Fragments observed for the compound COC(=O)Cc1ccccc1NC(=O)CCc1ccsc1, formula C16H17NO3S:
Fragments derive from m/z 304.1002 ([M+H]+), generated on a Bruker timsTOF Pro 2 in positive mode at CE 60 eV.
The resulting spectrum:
s, above 30% of base peak	97.0116 [C5H5S+] / 106.0660 [C7H8N+]
m, 5-30%	77.0398 [C6H5+] / 111.0272 [C6H7S+] / 134.0610 [C8H8NO+] / 139.0221 [C7H7OS+]
w, below 5%	79.0560 / 104.0504 [C7H6N+] / 105.0340 [C7H5O+] / 105.0582 [C7H7N+] / 133.0530 [C8H7NO+]
